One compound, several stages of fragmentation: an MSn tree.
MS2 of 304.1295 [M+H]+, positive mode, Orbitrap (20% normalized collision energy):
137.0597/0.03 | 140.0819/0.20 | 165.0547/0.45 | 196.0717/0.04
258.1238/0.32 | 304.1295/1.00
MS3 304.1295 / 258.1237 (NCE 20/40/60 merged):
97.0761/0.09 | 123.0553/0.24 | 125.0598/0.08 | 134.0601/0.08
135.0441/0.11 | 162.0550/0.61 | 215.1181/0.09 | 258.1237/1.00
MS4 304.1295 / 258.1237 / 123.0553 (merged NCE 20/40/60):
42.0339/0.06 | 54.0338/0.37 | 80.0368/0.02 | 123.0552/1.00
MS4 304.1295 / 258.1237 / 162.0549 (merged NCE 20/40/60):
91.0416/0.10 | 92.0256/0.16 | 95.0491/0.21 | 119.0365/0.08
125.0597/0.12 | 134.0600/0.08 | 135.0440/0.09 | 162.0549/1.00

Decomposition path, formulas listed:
C15H18N3O4+, minus CH2O2 gives C14H16N3O2+, minus C8H9NO gives C6H7N2O+
C15H18N3O4+, minus CH2O2 gives C14H16N3O2+, minus C5H8N2 gives C9H8NO2+
Neutral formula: C15H17N3O4. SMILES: COc1ccc(C(NC(=O)c2cc(C)nn2C)C(=O)O)cc1.
